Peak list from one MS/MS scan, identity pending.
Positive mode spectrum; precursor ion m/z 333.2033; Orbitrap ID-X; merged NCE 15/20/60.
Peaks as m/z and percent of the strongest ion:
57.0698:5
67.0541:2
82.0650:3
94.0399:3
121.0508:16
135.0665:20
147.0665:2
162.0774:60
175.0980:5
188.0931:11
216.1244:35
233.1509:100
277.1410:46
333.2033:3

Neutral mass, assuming [M+H]+: 333.2033 - 1.0073 = 332.1960 Da.
Formula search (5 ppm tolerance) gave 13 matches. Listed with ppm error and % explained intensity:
C16H24N6O2 -0.2 ppm, 100%
C18H27F3O2 -0.9 ppm, 50%
C16H32N2OS2 +1.3 ppm, 18%
C11H25ClN10 +2.4 ppm, 19%
Anyone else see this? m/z 162.0774 fits C7H8N5+ from C16H24N6O2 but nothing from C18H27F3O2.
C16H24N6O2 (-0.2 ppm, RDBE 8) gives the best fit to the product ions.
Fragment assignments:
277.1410 C12H17N6O2+, loss of butene (C4H8)
233.1509 C11H17N6+, loss of a Boc group, as isobutene + CO2 (C5H8O2)
216.1244 C11H14N5+, loss of C5H11NO2
188.0931 C9H10N5+, loss of C7H15NO2
162.0774 C7H8N5+, loss of C9H17NO2
135.0665 C6H7N4+, loss of C10H18N2O2
121.0508 C5H5N4+, loss of C11H20N2O2
Product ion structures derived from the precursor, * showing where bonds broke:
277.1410 *OC(=O)NC1CCN(c2nccn3c(C)nnc23)CC1
233.1509 *NC1CCN(c2nccn3c(C)nnc23)CC1
216.1244 *C1CCN(c2nccn3c(C)nnc23)CC1
135.0665 *c1nccn2c(C)nnc12
Correct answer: n1nc2c(N3CCC(NC(=O)OC(C)(C)C)CC3)nccn2c1C with formula C16H24N6O2
